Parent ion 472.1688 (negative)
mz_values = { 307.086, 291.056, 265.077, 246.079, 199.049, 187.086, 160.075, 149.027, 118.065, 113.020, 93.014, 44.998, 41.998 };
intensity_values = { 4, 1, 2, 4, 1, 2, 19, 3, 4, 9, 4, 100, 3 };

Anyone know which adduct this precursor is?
[M+HCOO]-
Formula:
C23H23F2N3O3
Translate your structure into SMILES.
CC(=O)Nc1ccc2c(c1)CN(C(=O)c1c(F)cccc1F)C(C(=O)N1CCCC1)C2
What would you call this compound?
N-[2-(2,6-DIFLUOROBENZOYL)-3-(PYRROLIDINE-1-CARBONYL)-1,2,3,4-TETRAHYDROISOQUINOLIN-7-YL]ACETAMIDE
Instrument:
Orbitrap ID-X
Energy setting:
NCE 60
